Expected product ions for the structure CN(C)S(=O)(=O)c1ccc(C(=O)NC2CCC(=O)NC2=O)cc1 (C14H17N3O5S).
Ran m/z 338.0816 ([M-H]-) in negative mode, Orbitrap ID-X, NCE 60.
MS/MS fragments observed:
mz: 41.9981 63.9619 82.0293 108.0120 110.0244 118.0292 119.0370 128.0348 139.9931 141.0010 159.0682 230.0693
Int.: 100 11 55 32 9 12 10 20 22 25 11 21
assignment: [CNO-] [O2S-] [C4H4NO-] [C2H6NO2S-] [C5H4NO2-] [C7H4NO-] [C7H5NO-] - - [C6H5O2S-] [C10H9NO-] [C12H10N2O3-]
